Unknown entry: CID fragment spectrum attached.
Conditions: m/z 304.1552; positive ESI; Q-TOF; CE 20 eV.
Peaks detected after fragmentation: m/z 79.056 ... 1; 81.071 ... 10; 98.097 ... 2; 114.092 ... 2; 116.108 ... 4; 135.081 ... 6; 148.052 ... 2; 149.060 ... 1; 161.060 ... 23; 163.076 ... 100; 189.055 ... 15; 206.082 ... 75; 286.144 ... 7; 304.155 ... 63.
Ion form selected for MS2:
[M+H]+
Give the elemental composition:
C17H21NO4
Contained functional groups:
amide, alcohol, methoxy, benzene ring, furan
What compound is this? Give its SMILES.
COc1ccc2c(CC(=O)NC3CCC(O)CC3)coc2c1
